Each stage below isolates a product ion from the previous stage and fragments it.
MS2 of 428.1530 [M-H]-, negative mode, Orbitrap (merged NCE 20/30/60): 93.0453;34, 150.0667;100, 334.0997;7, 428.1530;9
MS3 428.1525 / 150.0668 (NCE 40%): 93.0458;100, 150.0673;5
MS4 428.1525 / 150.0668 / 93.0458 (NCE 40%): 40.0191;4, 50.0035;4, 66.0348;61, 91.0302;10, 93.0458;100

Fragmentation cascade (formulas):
C24H19FN5O2-, minus C17H11FN2O gives C7H8N3O-, minus C2H3NO gives C5H5N2-
{"formula": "C24H20FN5O2", "smiles": "O=C(Cc1cn(-c2ccccc2)nc1-c1ccc(F)cc1)NCC(=O)Nc1cccnc1", "name": "2-[3-(4-fluorophenyl)-1-phenyl-1H-pyrazol-4-yl]-N-{[(pyridin-3-yl)carbamoyl]methyl}acetamide"}
